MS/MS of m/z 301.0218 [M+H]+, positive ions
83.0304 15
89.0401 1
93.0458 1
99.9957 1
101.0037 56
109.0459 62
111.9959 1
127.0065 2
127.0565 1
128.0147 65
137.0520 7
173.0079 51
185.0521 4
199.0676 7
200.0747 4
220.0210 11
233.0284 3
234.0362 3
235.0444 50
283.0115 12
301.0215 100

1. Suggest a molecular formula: C12H10ClFN2O2S
2. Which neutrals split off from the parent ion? H2O (water) to 283.0115
3. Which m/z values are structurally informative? 109.0459 = fluorobenzyl
4. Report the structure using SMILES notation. Cc1cc(S(=O)(=O)Nc2ccc(Cl)cn2)ccc1F
5. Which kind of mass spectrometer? Bruker timsTOF Pro 2
6. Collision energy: stepped 20/40/60 eV
7. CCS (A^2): 164.5
